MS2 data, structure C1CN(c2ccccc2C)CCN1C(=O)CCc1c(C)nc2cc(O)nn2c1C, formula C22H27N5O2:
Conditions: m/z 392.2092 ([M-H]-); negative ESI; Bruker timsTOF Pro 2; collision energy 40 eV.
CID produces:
abundant, above 30% of base peak at m/z 162.067 [C8H8N3O-]	174.068 [C9H8N3O-]	175.075	175.124 [C11H15N2-]	216.078 [C11H10N3O2-]	392.210 [C22H26N5O2-].
less abundant, 5-30% at m/z 132.081 [C9H10N-]	161.073 [C9H9N2O-].
low abundance, below 5% at m/z 118.065 [C8H8N-]	146.072 [C8H8N3-]	188.084 [C10H10N3O-]	217.134 [C13H17N2O-]	350.197 [C20H24N5O-].
